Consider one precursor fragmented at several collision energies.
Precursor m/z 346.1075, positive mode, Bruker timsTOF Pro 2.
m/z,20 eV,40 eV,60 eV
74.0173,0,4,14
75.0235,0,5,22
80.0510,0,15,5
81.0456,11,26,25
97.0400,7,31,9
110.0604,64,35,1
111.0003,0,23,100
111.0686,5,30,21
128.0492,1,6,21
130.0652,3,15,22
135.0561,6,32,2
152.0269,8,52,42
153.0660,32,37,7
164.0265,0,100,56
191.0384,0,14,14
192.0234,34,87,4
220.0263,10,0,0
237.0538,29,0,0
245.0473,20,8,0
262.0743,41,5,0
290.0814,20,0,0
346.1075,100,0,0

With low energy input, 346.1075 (C16H17ClN5O2+) is the prominent product ion; with high energy input, 111.0003 (C6H4Cl+) is.
Q: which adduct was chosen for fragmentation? [M+H]+
Major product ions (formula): 290.0814 C13H13ClN5O+; 237.0538 C10H10ClN4O+; 153.0660 C7H9N2O2+; 135.0561 C7H7N2O+; 111.0686 C4H7N4+; 111.0003 C6H4Cl+; 110.0604 C6H8NO+; 97.0400 C4H5N2O+
Molecular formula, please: C16H16ClN5O2
Deduced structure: CCc1ncc(CNC(=O)c2nnn(-c3ccccc3Cl)c2C)o1
Library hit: 1-(2-chlorophenyl)-N-[(2-ethyl-1,3-oxazol-5-yl)methyl]-5-methyl-1H-1,2,3-triazole-4-carboxamide
